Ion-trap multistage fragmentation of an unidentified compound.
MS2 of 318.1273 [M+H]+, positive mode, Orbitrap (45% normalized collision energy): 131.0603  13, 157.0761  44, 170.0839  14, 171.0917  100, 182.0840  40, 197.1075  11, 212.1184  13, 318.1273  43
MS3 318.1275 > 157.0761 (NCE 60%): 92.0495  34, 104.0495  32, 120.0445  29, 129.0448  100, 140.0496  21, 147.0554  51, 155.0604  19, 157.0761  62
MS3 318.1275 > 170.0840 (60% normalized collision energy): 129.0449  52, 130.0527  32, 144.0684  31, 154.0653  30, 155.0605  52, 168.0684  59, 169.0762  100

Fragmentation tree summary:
C16H20N3O2S+ -(C6H11NO2S)-> C10H9N2+
C16H20N3O2S+ -(C5H10NO2S)-> C11H10N2+
Formula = C16H19N3O2S
Smiles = O=S(=O)(C1CC1)N1CCC(c2ccc3cccnc3n2)CC1
